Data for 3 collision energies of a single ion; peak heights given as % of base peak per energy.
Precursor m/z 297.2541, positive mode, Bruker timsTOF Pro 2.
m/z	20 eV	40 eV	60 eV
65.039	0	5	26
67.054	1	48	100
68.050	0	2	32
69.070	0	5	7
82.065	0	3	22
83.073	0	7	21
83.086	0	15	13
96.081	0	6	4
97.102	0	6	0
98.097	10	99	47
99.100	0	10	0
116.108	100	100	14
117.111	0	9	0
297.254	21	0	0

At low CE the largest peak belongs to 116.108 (C6H14NO+); by high CE, 67.054 (C5H7+) is largest.
Adduct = [M+H]+
Fragments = 116.108 C6H14NO+, 98.097 C6H12N+, 83.086 C6H11+, 83.073 C5H9N+, 82.065 C5H8N+, 68.050 C4H6N+, 67.054 C5H7+, 65.039 C5H5+
Formula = C17H32N2O2
Smiles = C(CC(C)NC(=O)N(C)CC1CC(O)C1)C1CCCCC1
